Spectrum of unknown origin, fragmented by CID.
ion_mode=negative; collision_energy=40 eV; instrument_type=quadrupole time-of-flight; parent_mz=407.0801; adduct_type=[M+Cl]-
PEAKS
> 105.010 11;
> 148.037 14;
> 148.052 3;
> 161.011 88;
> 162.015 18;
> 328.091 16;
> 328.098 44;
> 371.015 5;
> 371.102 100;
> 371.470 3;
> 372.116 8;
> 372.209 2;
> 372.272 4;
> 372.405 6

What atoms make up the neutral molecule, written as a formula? C17H17ClN6O2
Assigned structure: O=C(c1n[nH]c2c(=O)[nH]cnc12)N1CCN(Cc2cccc(Cl)c2)CC1
